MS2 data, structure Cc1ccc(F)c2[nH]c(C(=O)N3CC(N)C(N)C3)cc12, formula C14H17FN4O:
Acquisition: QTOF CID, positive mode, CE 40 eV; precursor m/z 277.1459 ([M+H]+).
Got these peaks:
68.050 (72), 85.077 (9), 99.058 (2), 102.105 (6), 121.046 (14), 148.056 (56), 148.101 (3), 150.071 (30), 162.074 (4), 163.125 (9), 176.051 (100), 193.077 (2)
